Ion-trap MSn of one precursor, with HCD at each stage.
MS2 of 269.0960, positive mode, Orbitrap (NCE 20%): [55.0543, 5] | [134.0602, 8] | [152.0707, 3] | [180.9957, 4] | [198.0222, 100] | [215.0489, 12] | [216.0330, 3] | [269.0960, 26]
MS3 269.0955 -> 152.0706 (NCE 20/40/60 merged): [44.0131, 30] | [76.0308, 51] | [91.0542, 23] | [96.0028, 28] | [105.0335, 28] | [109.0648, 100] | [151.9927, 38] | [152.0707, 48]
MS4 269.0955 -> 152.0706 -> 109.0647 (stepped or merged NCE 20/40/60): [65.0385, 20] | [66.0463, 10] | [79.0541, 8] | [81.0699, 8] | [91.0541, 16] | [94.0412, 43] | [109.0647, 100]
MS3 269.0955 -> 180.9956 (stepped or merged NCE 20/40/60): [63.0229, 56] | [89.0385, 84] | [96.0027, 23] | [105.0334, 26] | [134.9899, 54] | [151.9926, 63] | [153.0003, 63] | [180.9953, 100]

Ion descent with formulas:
C12H17N2O3S+ -(C4H12N2)-> C8H5O3S+
ADDUCT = [M+H]+
FORMULA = C12H16N2O3S
SMILES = Cc1ccc(S(N)(=O)=O)c(C(=O)NCC2CC2)c1
